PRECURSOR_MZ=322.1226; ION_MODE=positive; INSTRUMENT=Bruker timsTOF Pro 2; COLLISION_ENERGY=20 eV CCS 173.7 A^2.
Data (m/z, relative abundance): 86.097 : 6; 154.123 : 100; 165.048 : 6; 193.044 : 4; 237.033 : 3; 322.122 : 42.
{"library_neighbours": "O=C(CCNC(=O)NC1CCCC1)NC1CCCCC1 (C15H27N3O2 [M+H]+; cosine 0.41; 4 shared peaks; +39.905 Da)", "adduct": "[M+H]+", "candidate_formulas": "C11H22ClF2NO5 (-0.4 ppm), C15H19N3O3S (+1.9 ppm), C13H18F3N3OS (+9.5 ppm); 51 CHNOPSFCl formulas within 10 ppm", "formula": "C15H19N3O3S", "fragments": "165.048 C8H9N2S+, 154.123 C9H16NO+, 86.097 C5H12N+", "rdbe": "8", "smiles": "O=C(CCCn1c(-c2cccs2)noc1=O)N1CCCCC1"}
